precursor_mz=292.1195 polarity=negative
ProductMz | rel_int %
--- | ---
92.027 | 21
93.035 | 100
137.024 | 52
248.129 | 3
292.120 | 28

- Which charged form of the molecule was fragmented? [M-H]-
- Possible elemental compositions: C11H15F4N5 (+1.4 ppm), C15H19NO5 (+1.5 ppm), C10H20ClN5O3 (+4.5 ppm), C13H24FNOS2 (-5.3 ppm); 22 CHNOPSFCl formulas within 10 ppm
- Which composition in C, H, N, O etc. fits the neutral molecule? C15H19NO5
- Candidate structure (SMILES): O=C(O)c1ccc(OCCNC(=O)C2CCOCC2)cc1
- Instrument: Bruker timsTOF Pro 2
- Which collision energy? stepped 20/40/60 eV
- Collision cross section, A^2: 168.9
